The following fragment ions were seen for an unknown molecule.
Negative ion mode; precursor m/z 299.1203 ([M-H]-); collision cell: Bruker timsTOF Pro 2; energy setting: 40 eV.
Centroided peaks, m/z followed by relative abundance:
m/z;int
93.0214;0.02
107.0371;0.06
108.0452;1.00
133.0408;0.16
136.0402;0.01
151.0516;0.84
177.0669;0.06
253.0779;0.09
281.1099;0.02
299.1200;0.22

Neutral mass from [M-H]-: 299.1203 + 1.0073 = 300.1276 Da.
My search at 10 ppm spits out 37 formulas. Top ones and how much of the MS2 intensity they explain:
C17H17FN2O2 +0.6 ppm, 100%
C14H18F2N2O3 -3.2 ppm, 96%
C9H16N8O4 -6.2 ppm, 95%
C12H20N4O3S +6.5 ppm, 99%
Since C17H17FN2O2 explains more fragment intensity than any rival, it was chosen (+0.6 ppm, RDBE 10).
Annotated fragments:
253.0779 C15H10FN2O-, loss of C2H6O
177.0669 C9H9N2O2-, loss of C8H7F
151.0516 C7H7N2O2-, loss of C10H9F
133.0408 C7H5N2O-, loss of C10H11FO
108.0452 C6H6NO-, loss of C11H10FNO
107.0371 C6H5NO-, loss of C11H11FNO
Correct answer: Cc1cc(=O)c(C(=O)NC2CCCc3cc(F)ccc32)c[nH]1 with formula C17H17FN2O2
